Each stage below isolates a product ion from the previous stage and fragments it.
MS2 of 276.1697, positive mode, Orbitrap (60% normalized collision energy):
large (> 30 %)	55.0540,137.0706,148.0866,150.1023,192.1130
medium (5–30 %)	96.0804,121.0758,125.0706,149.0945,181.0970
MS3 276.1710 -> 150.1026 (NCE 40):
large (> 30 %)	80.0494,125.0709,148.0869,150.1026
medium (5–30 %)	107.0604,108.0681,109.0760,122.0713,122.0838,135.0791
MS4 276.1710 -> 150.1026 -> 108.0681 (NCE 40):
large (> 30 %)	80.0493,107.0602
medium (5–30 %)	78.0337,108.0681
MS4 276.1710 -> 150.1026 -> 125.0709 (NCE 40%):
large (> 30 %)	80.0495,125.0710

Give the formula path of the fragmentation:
C15H22N3O2+ -(C7H10O2)-> C8H12N3+ -(C2H4N)-> C6H8N2+
Identify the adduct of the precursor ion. [M+H]+
Which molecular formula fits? C15H21N3O2
Molecular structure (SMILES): CN(C(=O)CC1CC1)c1ccc(N2CCOCC2)nc1
